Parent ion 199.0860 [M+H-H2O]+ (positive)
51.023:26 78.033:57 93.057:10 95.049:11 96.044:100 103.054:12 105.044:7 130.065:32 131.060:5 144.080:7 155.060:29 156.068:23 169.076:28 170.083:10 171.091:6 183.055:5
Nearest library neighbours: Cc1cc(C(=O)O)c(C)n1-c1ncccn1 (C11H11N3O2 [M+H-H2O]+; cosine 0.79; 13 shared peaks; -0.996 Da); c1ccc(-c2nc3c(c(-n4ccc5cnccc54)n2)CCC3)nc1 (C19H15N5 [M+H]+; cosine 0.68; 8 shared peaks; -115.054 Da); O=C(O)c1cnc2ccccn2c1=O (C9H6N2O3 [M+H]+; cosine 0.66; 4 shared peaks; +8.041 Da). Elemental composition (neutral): C12H12N2O2. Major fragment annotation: 155.060 C10H7N2+; 96.044 C5H6NO+; 78.033 C5H4N+. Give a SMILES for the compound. c1(C(=O)O)cc(C)n(-c2ccccn2)c1C. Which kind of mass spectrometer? Orbitrap ID-X. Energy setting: 60% (normalized).
